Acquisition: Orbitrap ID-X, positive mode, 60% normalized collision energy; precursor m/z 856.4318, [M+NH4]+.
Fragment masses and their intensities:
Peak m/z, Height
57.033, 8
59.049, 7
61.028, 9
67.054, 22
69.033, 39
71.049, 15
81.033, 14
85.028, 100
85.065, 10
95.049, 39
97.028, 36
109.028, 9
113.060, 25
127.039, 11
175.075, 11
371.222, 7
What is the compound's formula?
C42H62O17
Major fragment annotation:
113.060 C6H9O2+; 97.028 C5H5O2+; 95.049 C6H7O+; 85.028 C4H5O2+; 81.033 C5H5O+; 71.049 C4H7O+; 69.033 C4H5O+; 67.054 C5H7+
